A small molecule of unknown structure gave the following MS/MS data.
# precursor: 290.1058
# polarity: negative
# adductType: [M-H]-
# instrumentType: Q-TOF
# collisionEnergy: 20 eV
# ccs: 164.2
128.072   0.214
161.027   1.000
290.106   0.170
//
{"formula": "C12H21NO5S", "smiles": "C1CCN(C(=O)CS(=O)(=O)CC(C)C)CC1C(=O)O"}
